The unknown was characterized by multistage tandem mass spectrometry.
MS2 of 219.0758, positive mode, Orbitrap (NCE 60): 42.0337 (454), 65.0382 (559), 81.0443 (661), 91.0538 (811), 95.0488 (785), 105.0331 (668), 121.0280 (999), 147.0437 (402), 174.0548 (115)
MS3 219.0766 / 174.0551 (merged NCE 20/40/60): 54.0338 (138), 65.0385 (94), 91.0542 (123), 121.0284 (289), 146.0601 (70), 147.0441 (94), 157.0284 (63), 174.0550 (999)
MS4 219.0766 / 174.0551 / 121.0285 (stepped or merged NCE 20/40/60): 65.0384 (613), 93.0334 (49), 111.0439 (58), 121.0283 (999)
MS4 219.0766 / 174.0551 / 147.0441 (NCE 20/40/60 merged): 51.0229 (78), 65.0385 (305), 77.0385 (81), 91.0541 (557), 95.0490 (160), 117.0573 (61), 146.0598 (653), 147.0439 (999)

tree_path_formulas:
C11H11N2O3+, minus CH3NO gives C10H8NO2+, minus C3H3N gives C7H5O2+
C11H11N2O3+, minus CH3NO gives C10H8NO2+, minus CHN gives C9H7O2+
- Selected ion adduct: [M+H]+
- Give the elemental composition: C11H10N2O3
- 2D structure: Cn1cc(Oc2ccccc2C(=O)O)cn1
